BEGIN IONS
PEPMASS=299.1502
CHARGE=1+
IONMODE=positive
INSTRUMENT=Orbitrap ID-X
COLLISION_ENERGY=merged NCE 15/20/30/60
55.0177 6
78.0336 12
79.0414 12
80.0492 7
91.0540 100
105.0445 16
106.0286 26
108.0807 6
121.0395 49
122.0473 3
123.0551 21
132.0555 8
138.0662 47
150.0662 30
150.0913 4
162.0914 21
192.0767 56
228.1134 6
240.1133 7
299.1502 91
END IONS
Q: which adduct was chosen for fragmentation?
[M+H]+
Possible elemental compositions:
C16H18N4O2 (-0.2 ppm), C12H23FO7 (+0.5 ppm), C11H18F4N4O (+4.2 ppm); 15 CHNOPSFCl formulas within 5 ppm
So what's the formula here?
C16H18N4O2
Label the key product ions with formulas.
192.0767 C9H10N3O2+; 121.0395 C6H5N2O+; 91.0540 C7H7+
Key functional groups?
amide; benzene ring; pyridine
Any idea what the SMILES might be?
O=C(CCNNC(=O)c1ccncc1)NCc1ccccc1
Compound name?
Nialamide
